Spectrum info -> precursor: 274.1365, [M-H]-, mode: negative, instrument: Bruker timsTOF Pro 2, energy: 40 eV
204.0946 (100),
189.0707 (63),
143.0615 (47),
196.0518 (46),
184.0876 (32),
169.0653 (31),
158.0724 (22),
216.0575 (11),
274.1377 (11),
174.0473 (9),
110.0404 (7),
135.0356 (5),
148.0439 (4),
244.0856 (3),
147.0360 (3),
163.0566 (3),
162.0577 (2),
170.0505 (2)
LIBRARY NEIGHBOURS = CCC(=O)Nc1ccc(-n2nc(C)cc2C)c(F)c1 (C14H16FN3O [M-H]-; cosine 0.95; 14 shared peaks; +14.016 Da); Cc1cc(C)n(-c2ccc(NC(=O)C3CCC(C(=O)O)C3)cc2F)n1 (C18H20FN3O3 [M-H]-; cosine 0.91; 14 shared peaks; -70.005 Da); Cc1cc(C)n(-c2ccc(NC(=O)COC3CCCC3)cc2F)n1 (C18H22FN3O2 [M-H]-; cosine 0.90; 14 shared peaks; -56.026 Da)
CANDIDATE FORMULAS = C15H18FN3O (+1.4 ppm), C12H19F2N3O2 (-2.8 ppm), C13H23FNO2P (-4.6 ppm), C8H15F2N9 (+7.0 ppm), C10H21N5O2S (+7.9 ppm); 12 CHNOPSFCl formulas within 10 ppm
FORMULA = C15H18FN3O
FRAGMENTS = 216.0575 C11H7FN3O-; 204.0946 C11H11FN3-; 196.0518 C11H6N3O-; 184.0876 C11H10N3-; 110.0404 C6H5FN-
GROUPS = amide, benzene ring, pyrazole, aryl fluoride
SMILES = CCCC(=O)Nc1ccc(-n2nc(C)cc2C)c(F)c1
